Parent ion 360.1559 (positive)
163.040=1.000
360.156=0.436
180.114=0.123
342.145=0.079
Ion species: [M+H]+. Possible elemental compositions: C18H21N3O5 (+1.4 ppm), C13H22ClN7O3 (+3.8 ppm), C11H18FN9O4 (+5.7 ppm), C20H23FNO2P (+10.0 ppm); 71 CHNOPSFCl formulas within 10 ppm. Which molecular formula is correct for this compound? C18H21N3O5. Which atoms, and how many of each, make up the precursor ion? C18H22N3O5+. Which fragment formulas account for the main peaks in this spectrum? 342.145 C18H20N3O4+; 180.114 C9H14N3O+; 163.040 C9H7O3+. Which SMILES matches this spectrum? Cc1noc(CC2(O)CCCN(C(=O)c3cccc4c3OCCO4)C2)n1. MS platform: Bruker timsTOF Pro 2. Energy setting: 20 eV. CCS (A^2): 180.6.
